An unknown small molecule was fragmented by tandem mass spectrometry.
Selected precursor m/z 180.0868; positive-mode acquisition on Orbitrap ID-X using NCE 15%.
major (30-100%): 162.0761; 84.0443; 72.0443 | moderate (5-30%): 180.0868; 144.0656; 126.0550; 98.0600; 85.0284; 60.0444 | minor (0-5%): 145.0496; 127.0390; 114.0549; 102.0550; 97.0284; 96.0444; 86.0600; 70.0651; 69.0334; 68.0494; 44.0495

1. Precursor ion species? [M+H]+
2. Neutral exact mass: 179.0794
3. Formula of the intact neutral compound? C6H13NO5
4. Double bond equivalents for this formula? 1
5. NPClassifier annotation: Carbohydrates / Aminosugars and aminoglycosides / Aminosugars
6. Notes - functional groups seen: aldehyde, alcohol, primary amine
7. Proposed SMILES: NC(C=O)C(O)C(O)C(O)CO
8. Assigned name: (2R,3R,4S,5R)-2-amino-3,4,5,6-tetrahydroxyhexanal
